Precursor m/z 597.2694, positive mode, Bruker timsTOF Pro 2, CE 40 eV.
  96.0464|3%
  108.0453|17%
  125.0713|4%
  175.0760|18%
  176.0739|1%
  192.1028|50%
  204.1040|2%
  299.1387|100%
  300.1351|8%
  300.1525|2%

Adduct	[2M+H]+
Neutral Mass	298.1317
Formula	C17H18N2O3
Smiles	O=C(NCc1ccc(O)nc1)c1ccc2c(c1O)CCCC2
